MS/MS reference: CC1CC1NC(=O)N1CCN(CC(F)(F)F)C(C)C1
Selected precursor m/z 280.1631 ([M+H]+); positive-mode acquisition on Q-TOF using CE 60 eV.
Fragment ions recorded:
68.049  14 C4H6N+
70.064  12 C4H8N+
83.012  13 C2H2F3+
92.026  12
92.032  14 C3H4F2N+
97.075  28 C5H9N2+
106.046  96 C4H6F2N+
112.035  12
120.064  27 C5H8F2N+
121.066  23
124.032  11
125.072  15 C6H9N2O+
126.053  100 C4H7F3N+
149.047  11 C6H6F3N+
166.069  10
166.071  23 C6H9F3N2+
167.078  32 C6H10F3N2+
CCS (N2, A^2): 160.9
